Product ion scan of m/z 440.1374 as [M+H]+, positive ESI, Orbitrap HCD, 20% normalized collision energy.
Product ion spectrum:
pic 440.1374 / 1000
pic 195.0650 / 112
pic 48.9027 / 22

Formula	C21H21N5O4S
Smiles	CCc1nnc2sc(-c3ccc(NC(=O)c4cc(OC)c(OC)c(OC)c4)cc3)nn12
Name	N-[4-(3-ethyl[1,2,4]triazolo[3,4-b][1,3,4]thiadiazol-6-yl)phenyl]-3,4,5-trimethoxybenzamide
